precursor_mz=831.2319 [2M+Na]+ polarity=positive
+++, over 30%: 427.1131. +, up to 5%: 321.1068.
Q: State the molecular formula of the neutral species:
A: C20H24N2O3S2
Q: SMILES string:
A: s1ccc2c1S(=O)(=O)C(C)CC2NC(=O)NCC1(c2ccccc2C)CC1
Q: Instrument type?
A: Bruker timsTOF Pro 2
Q: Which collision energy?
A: stepped 20/40/60 eV
Q: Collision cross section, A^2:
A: 274.9
